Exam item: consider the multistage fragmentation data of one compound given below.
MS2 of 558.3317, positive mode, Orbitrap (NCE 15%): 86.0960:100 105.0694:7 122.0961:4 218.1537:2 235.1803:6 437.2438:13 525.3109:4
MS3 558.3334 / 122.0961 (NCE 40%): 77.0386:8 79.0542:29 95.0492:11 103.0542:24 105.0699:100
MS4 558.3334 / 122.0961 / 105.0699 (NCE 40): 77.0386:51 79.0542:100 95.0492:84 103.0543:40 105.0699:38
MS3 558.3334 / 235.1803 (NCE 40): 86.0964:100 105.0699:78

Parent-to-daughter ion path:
C34H44N3O4+, minus C26H32N2O4 gives C8H12N+, minus H3N gives C8H9+
C34H44N3O4+, minus C20H21NO3 gives C14H23N2O+
- which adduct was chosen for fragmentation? [M+H]+
- Determine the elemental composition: C34H43N3O4
- Any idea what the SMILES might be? Cc1cc(CCCC(CC(=O)NO)C(=O)NC(C(=O)NC(C)c2ccccc2)C(C)(C)C)ccc1-c1ccccc1
